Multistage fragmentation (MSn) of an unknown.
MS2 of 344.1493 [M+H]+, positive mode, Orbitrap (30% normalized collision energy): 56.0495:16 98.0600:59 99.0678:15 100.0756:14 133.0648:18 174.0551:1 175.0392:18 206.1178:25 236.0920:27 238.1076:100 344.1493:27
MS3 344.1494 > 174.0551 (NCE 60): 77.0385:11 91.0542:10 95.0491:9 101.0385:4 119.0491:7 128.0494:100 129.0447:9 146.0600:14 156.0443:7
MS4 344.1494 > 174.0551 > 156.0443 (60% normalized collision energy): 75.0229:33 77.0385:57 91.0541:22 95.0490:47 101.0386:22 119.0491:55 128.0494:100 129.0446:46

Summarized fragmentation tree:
C19H22NO5+ -(C9H14O3)-> C10H8NO2+ -(H2O)-> C10H6NO+
Q: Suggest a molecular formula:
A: C19H21NO5
Q: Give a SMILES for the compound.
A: O=C(O)c1ccc(OCC(O)CN2CCOc3ccccc3C2)cc1
